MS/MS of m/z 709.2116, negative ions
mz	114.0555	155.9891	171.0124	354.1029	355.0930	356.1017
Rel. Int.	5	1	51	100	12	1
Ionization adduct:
[2M-H]-
Calc. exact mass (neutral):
355.1090
Anyone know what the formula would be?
C16H21NO6S
What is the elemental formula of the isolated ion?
C32H41N2O12S2-
Candidate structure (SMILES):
CS(=O)(=O)c1ccc(OCCCC(=O)N2CCCC2C(=O)O)cc1
MS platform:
Bruker timsTOF Pro 2
Which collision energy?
stepped 20/40/60 eV
CCS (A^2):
250.5
